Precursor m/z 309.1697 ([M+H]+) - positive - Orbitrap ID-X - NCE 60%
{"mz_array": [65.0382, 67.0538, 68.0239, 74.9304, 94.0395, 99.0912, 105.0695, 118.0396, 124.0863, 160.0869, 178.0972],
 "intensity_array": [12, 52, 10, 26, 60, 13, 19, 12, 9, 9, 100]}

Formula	C18H20N4O
Precursor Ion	C18H21N4O+
Fragments	160.0869 C9H10N3+, 118.0396 C6H4N3+, 105.0695 C8H9+
Smiles	CC(C)c1cc(C(=O)Nc2cc(C)cc(C)c2)nc2ccnn12
Name	N-(3,5-DIMETHYLPHENYL)-7-(PROPAN-2-YL)PYRAZOLO[1,5-A]PYRIMIDINE-5-CARBOXAMIDE
